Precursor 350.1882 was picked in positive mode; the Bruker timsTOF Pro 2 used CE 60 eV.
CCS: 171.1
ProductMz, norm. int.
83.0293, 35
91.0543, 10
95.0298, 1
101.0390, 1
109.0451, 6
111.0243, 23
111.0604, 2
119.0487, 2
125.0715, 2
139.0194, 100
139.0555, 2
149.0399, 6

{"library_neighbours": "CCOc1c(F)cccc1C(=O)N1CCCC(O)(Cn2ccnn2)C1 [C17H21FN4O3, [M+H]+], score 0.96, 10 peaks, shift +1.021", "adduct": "[M+H]+", "formula": "C18H24FN3O3", "fragments": "149.0399 C9H6FO+; 139.0194 C7H4FO2+; 111.0243 C6H4FO+; 109.0451 C7H6F+; 91.0543 C7H7+; 83.0293 C5H4F+", "rdbe": "8", "smiles": "CCOc1c(F)cccc1C(=O)N1CCC2C(C1)NC(=O)N2C(C)C"}
